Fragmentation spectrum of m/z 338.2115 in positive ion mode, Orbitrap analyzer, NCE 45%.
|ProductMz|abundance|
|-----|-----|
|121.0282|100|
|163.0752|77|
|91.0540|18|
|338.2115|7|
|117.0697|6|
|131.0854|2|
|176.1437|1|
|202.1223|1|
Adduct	[M+H]+
Candidate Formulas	C22H27NO2 (+0.1 ppm), C12H25F2N7O2 (+1.3 ppm), C14H31N3O4S (+2.1 ppm), C19H28FNO3 (-3.3 ppm), C15H24FN7O (+4.7 ppm); 12 CHNOPSFCl formulas within 5 ppm
Formula	C22H27NO2
Precursor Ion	C22H28NO2+
Smiles	c1cccc(CC2CCN(C(=O)c3ccc(OCCC)cc3)CC2)c1
